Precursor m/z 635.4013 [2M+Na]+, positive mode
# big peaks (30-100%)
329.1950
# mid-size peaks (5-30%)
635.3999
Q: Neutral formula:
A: C16H26N4O2
Q: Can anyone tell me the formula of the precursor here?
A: C32H52N8NaO4+
Q: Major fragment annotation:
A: 329.1950 C16H26N4NaO2+
Q: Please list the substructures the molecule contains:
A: amide
Q: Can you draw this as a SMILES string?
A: n12c(nn(CC(=O)N(C(C)C)C3CCC3)c1=O)CCCCC2
Q: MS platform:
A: Bruker timsTOF Pro 2
Q: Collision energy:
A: 20/40/60 eV combined
Q: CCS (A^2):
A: 258.4
